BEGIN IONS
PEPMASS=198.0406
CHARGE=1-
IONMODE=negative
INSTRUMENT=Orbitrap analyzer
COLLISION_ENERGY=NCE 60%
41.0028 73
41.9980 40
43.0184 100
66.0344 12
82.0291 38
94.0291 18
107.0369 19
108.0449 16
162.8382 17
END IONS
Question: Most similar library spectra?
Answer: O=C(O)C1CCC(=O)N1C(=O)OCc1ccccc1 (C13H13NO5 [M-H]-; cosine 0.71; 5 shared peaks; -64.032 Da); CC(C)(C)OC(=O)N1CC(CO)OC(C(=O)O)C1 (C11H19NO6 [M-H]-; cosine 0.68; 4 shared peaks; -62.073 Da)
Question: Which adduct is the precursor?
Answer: [M-H]-
Question: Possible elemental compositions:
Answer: C6H11F2NO2S (+0.1 ppm), C8H9NO5 (-1.0 ppm)
Question: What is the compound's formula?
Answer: C8H9NO5
Question: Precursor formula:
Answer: C8H8NO5-
Question: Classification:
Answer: Amino acids, peptides, and analogues
Question: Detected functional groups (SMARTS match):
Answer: carboxylic acid; lactam; alcohol
Question: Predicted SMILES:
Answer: O=C(O)C1C(=CCO)OC2CC(=O)N21
Question: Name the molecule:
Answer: Clavulanic acid
